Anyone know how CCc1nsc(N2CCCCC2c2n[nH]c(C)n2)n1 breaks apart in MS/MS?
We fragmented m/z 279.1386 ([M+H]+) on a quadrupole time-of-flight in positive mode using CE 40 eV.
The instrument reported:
strong (>30%): 150.1030 196.0908 182.0751 142.0440 148.0871
medium (5-30%): 165.1140 122.0716 84.0563
